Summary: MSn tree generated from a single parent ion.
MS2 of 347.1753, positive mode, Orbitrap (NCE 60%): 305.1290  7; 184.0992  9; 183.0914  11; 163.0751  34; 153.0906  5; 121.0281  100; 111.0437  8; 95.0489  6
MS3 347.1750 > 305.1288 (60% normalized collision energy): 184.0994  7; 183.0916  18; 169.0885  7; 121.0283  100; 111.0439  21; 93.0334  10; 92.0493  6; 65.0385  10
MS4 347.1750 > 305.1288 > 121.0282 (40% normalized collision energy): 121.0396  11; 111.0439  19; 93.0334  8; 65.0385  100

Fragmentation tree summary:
C22H23N2O2+ -(C3H6)-> C19H17N2O2+ -(C12H12N2)-> C7H5O2+
Ion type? [M+H]+
What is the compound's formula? C22H22N2O2
Enter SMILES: CCCOc1cccc(C(=O)Nc2ccc(Cc3ccncc3)cc2)c1
